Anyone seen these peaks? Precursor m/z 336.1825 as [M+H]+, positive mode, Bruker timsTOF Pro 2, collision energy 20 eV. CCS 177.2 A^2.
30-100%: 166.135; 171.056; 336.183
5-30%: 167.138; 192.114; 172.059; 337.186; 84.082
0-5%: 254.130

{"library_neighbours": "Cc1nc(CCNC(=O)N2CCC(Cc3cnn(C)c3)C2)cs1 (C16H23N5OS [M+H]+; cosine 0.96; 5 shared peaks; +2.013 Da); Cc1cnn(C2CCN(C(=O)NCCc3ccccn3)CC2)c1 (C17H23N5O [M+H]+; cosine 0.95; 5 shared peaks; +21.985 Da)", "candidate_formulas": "C19H21N5O (+1.8 ppm), C11H25F4N5S (-4.3 ppm), C14H27FN3O3P (-6.5 ppm); 28 CHNOPSFCl formulas within 10 ppm", "formula": "C19H21N5O", "smiles": "Cc1cnn(C2CCN(C(=O)c3c[nH]nc3-c3ccccc3)CC2)c1"}
